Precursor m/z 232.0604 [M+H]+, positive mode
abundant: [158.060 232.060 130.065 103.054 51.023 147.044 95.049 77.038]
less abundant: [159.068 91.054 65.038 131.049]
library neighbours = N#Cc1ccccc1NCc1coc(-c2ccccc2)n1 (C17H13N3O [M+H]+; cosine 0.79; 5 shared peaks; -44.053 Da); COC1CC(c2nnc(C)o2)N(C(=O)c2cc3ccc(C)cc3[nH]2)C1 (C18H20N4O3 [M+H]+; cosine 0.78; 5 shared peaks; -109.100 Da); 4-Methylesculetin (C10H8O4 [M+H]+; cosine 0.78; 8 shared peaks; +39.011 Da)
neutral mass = 231.0532
candidate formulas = C12H9NO4 (-0.1 ppm), C10H11F2NOS (+0.8 ppm), C7H12F3NO2S (-4.2 ppm); 7 CHNOPSFCl formulas within 5 ppm
formula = C12H9NO4
fragments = 159.068 C10H9NO+, 158.060 C10H8NO+, 130.065 C9H8N+, 103.054 C8H7+, 91.054 C7H7+, 77.038 C6H5+, 65.038 C5H5+
diagnostic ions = 91.054 = benzyl/tropylium, 77.038 = phenyl
smiles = O=C(O)c1cc(-c2ccc3c(c2)CCO3)on1
instrument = Orbitrap ID-X, MSn scans merged into one pseudo-MS2
collision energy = merged NCE 20/40/45/60
